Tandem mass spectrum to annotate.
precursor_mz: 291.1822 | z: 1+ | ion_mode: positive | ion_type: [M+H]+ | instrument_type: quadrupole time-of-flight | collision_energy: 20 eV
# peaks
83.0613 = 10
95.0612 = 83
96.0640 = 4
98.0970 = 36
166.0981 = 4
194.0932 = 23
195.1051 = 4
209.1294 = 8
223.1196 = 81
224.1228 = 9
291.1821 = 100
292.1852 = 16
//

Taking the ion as [M+H]+, the neutral mass is 291.1822 - 1.0073 = 290.1749 Da.
Filtering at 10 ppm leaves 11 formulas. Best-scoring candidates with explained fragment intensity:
C8H22N10S -0.1 ppm, 54%
C15H22N4O2 +2.2 ppm, 85%
C10H23ClN8 +5.2 ppm, 82%
C8H19FN10O +7.5 ppm, 44%
C12H26N4O2S -9.4 ppm, 44%
C15H22N4O2 accounts for the largest share of fragment intensity and is selected (+2.2 ppm, RDBE 7).
Fragment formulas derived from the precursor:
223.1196 C10H15N4O2+, loss of C5H8
209.1294 C11H17N2O2+, loss of C4H6N2
194.0932 C9H12N3O2+, loss of C6H11N
166.0981 C8H12N3O+, loss of C7H11NO
98.0970 C6H12N+, loss of C9H11N3O2
95.0612 C5H7N2+, loss of C10H16N2O2
83.0613 C4H7N2+, loss of C11H16N2O2
Everything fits Cn1nccc1CNC(=O)C1CC(=O)N(C2CCCC2)C1, a C15H22N4O2 molecule.
